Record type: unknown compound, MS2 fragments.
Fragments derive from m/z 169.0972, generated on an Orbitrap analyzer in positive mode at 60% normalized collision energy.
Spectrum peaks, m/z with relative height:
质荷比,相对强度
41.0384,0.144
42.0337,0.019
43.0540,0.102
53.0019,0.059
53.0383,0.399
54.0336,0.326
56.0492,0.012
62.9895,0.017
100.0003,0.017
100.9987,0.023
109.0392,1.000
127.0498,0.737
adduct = [M+H]+
formula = C8H12N2O2
smiles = O=C(O)c1cc(C)n(C(C)C)n1
